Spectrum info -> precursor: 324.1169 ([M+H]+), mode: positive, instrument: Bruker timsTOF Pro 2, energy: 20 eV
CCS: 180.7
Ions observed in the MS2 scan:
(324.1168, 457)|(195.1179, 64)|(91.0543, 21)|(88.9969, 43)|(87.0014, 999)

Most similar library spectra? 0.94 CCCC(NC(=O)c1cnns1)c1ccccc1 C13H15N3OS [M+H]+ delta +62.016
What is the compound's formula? C18H17N3OS
What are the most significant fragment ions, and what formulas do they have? 195.1179 C15H15+; 87.0014 C2H3N2S+
Which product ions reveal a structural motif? 91.0543 = benzyl/tropylium
Tentative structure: CC(NC(=O)c1cnns1)C(c1ccccc1)c1ccccc1
